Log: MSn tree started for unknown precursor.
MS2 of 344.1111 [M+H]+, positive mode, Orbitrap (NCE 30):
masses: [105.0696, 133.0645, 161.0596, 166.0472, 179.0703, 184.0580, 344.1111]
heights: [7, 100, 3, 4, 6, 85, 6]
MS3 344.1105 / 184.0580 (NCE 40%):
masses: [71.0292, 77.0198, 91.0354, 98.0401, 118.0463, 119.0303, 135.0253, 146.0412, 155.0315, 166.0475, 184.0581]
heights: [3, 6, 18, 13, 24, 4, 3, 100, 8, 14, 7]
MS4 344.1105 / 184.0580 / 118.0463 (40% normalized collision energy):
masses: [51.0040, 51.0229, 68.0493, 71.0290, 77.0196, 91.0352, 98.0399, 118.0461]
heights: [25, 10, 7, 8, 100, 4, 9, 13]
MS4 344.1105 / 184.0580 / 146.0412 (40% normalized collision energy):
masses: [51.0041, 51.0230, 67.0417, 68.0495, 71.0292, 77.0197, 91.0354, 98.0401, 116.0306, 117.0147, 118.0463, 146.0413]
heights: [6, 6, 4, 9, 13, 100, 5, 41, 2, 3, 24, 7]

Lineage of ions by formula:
C16H17F3NO4+, minus C10H8O2 gives C6H9F3NO2+, minus CH3FO2 gives C5H6F2N+
C16H17F3NO4+, minus C10H8O2 gives C6H9F3NO2+, minus FH3O gives C6H6F2NO+
Elemental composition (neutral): C16H16F3NO4. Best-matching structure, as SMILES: O=C(C1COc2ccccc2C1)N1CCC(C(=O)O)(C(F)(F)F)C1.
